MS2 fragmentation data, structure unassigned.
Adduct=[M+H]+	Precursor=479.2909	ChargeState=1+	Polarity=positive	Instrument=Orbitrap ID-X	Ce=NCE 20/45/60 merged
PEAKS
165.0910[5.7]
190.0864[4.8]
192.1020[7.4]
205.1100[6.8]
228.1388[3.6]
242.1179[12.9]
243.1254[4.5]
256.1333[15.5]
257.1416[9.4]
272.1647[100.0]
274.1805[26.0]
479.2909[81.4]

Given [M+H]+, one obtains M = 479.2909 - 1.0073 = 478.2836 Da.
5 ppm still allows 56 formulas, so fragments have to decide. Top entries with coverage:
C22H38N8O2S -0.5 ppm, 100%
C29H38N2O4 +1.0 ppm, 100%
C26H39FN2O5 -1.4 ppm, 100%
C24H39ClN6O2 +2.8 ppm, 100%
Parsimony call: C29H38N2O4 (+1.0 ppm, RDBE 12) beats C22H38N8O2S, which covers the fragments equally but needs more heteroatom kinds.
Fragment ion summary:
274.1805 C17H24NO2+, loss of C12H15NO2
272.1647 C17H22NO2+, loss of C12H17NO2
257.1416 C16H19NO2+, loss of C13H20NO2
256.1333 C16H18NO2+, loss of C13H21NO2
242.1179 C15H16NO2+, loss of C14H23NO2
Q: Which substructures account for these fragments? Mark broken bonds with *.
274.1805 *C1CC2c3cc(OC)c(OC)cc3CCN2CC1CC
272.1647 *C1CC2c3cc(OC)c(OC)cc3CCN2CC1CC
242.1179 *C1CC2c3cc(OC)c(OC)cc3CCN2CC1*
Best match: CCC1CN2CCc3cc(OC)c(OC)cc3C2CC1CC1=NCCc2cc(OC)c(OC)cc21 [C29H38N2O4]
